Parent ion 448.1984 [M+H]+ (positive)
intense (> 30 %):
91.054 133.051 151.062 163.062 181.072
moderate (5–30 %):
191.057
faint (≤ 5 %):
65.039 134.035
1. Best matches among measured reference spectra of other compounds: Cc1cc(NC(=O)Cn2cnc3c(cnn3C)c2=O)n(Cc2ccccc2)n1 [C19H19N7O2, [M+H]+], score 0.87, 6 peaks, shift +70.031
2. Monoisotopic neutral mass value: 447.1907
3. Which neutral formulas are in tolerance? C24H25N5O4 (+1.0 ppm), C19H34ClF3NO3P (-1.3 ppm), C25H26FN5S (+4.1 ppm), C21H31F2NO5S (+4.5 ppm), C16H36Cl2N5O3P (-4.8 ppm); 78 CHNOPSFCl formulas within 5 ppm
4. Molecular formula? C24H25N5O4
5. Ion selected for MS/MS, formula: C24H26N5O4+
6. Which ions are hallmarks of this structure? 91.054 = benzyl/tropylium
7. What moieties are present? amide; alcohol; methoxy; benzene ring; pyrazole; pyrimidine
8. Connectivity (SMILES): c1ccccc1CN(CC(O)c1cccc(OC)c1)C(=O)Cn1cnc2c(cnn2C)c1=O
9. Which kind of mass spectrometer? Orbitrap ID-X
10. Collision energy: 60% (normalized)
